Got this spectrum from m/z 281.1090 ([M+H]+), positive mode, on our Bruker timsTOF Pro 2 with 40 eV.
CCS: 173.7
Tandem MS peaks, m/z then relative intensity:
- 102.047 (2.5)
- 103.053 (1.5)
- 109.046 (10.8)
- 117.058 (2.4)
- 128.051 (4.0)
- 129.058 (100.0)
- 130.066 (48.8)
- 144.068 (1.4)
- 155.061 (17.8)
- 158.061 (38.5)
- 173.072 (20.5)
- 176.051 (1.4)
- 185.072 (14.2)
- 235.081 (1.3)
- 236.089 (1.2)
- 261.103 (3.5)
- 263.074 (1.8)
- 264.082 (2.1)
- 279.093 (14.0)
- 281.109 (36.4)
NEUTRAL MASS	280.1012
PRECURSOR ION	C17H14FN2O+
FRAGMENTS	261.103 C17H13N2O+; 185.072 C11H9N2O+; 173.072 C10H9N2O+; 158.061 C10H8NO+; 109.046 C7H6F+
NEUTRAL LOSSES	FH (hydrogen fluoride) to 261.103
DIAGNOSTIC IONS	109.046 = fluorobenzyl
FORMULA	C17H13FN2O
RDBE	12
GROUPS	amide; benzene ring; pyridine; aryl fluoride
SMILES	O=C(NCc1ccc(F)cc1)c1ccc2ncccc2c1
